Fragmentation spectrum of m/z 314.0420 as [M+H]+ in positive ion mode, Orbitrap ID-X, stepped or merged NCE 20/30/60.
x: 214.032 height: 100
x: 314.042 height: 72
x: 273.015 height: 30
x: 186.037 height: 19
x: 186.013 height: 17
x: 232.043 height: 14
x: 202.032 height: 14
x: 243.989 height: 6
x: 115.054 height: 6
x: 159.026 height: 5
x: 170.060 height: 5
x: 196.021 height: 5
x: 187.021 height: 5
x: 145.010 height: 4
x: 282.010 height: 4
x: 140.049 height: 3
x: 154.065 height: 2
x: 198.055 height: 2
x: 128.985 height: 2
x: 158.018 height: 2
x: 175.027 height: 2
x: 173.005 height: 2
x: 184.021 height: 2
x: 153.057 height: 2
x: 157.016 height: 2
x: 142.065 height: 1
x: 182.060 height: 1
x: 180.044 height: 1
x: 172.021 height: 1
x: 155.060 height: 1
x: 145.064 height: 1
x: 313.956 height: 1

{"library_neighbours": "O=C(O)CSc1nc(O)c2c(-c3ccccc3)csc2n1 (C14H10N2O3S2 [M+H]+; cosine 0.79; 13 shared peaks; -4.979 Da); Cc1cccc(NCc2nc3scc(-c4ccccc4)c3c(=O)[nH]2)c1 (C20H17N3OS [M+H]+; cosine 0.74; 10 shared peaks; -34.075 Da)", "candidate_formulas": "C17H6F3NO2 (-1.1 ppm), C15H11N3OS2 (+1.2 ppm), C11H14ClF2NO3S (-1.2 ppm); 40 CHNOPSFCl formulas within 5 ppm", "formula": "C15H11N3OS2", "fragments": "273.015 C13H9N2OS2+; 243.989 C12H6NOS2+", "rdbe": "12", "groups": "thioether; benzene ring; thiophene; pyrimidine", "smiles": "CC1=Nn2c(nc3scc(-c4ccccc4)c3c2=O)SC1"}
